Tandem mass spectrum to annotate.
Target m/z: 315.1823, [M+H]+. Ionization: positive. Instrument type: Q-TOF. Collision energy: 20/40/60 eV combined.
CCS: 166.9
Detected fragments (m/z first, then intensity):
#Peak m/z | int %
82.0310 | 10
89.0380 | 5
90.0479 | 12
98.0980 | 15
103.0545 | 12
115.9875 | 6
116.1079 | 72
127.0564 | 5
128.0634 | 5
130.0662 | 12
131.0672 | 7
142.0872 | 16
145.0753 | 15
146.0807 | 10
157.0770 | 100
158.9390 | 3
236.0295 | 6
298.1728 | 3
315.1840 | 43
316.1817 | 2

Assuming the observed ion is [M+H]+, M is 315.1823 - 1.0073 = 314.1750 Da.
28 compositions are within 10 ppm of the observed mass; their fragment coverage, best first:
C17H22N4O2 +2.4 ppm, 88%
C8H24FN8O2P +2.0 ppm, 87%
C9H26N6O4S +4.5 ppm, 62%
C10H19FN10O +7.3 ppm, 59%
Tie-break: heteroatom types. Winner C17H22N4O2 (+2.4 ppm, RDBE 9); runner-up C8H24FN8O2P needs more element kinds.
Going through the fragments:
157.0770 C10H9N2+, loss of C7H14N2O2
145.0753 C9H9N2+, loss of C8H14N2O2
142.0872 C7H12NO2+, loss of C10H11N3
116.1079 C6H14NO+, loss of C11H9N3O
98.0980 C6H12N+, loss of C11H11N3O2
90.0479 C7H6+, loss of C10H17N4O2
82.0310 C4H4NO+, loss of C13H19N3O
For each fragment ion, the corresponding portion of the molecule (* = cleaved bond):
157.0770 *Cc1ccc(-n2cccn2)cc1
145.0753 *c1ccc(-n2cccn2)cc1
142.0872 *C(=O)N1CCCC(CO)C1
116.1079 *N1CCCC(CO)C1
Solution: 3-(hydroxymethyl)-N-{[4-(1H-pyrazol-1-yl)phenyl]methyl}piperidine-1-carboxamide (C17H22N4O2), SMILES O=C(NCc1ccc(-n2cccn2)cc1)N1CCCC(CO)C1.
